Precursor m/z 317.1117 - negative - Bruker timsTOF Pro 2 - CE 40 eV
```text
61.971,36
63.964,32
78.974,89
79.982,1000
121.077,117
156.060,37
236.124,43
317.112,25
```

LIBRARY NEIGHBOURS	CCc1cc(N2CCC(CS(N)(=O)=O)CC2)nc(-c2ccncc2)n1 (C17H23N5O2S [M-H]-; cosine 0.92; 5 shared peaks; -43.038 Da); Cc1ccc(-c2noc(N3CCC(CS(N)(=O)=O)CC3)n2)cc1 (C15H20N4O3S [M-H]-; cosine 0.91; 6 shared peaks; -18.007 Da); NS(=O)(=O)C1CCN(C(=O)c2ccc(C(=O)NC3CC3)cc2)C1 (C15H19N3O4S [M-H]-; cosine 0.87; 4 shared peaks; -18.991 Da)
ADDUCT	[M-H]-
NEUTRAL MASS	318.1184
FORMULA	C12H22N4O2S2
FRAGMENTS	236.124 C12H18N3S-; 156.060 C6H10N3S-; 79.982 H2NO2S-; 78.974 HNO2S-; 61.971 NOS-
SMILES	CC(C)(C)c1nsc(N2CCC(CS(N)(=O)=O)CC2)n1
NAME	[1-(3-tert-butyl-1,2,4-thiadiazol-5-yl)piperidin-4-yl]methanesulfonamide
